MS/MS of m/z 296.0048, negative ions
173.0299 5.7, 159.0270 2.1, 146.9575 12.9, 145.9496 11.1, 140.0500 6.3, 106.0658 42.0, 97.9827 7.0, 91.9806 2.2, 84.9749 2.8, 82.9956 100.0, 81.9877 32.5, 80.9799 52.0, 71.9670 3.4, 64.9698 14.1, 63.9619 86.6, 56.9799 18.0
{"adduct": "[M-H]-", "neutral_mass": "297.0129", "candidate_formulas": "C9H9F2NO6S (+0.7 ppm), C12H11NO4S2 (-2.9 ppm), C8H4F5N5S (+4.4 ppm); 26 CHNOPSFCl formulas within 5 ppm", "formula": "C12H11NO4S2", "fragments": "82.9956 C4H3S-, 80.9799 C4HS-, 63.9619 O2S-", "smiles": "CN(c1ccccc1)S(=O)(=O)c1csc(C(=O)O)c1", "instrument": "Orbitrap ID-X", "collision_energy": "NCE 60%"}
